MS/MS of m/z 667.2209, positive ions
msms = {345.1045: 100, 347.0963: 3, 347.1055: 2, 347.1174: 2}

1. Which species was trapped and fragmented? [2M+Na]+
2. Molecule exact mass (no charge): 322.1151
3. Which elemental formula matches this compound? C16H19FN2O2S
4. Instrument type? Bruker timsTOF Pro 2
5. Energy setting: 20 eV
6. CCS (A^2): 260.1
